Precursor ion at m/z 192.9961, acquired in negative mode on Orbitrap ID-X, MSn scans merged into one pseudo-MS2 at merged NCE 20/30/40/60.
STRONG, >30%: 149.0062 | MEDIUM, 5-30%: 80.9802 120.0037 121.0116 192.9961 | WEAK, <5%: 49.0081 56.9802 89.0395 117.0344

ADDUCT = [M-H]-
NEUTRAL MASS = 194.0038
FORMULA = C9H6O3S
PRECURSOR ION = C9H5O3S-
FRAGMENTS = 149.0062 C8H5OS-, 121.0116 C7H5S-, 120.0037 C7H4S-
SMILES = O=C(O)c1cc(O)c2ccsc2c1
